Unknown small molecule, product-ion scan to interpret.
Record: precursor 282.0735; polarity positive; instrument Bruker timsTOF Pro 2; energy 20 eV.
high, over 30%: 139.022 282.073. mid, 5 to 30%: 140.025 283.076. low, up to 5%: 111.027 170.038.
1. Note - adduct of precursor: [M+H]+
2. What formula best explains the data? C12H15N3OS2
3. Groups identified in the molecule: amide; thiophene
4. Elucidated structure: CCc1ccsc1C(=O)Nc1nnc(C(C)C)s1
5. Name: 3-ethyl-N-[5-(propan-2-yl)-1,3,4-thiadiazol-2-yl]thiophene-2-carboxamide
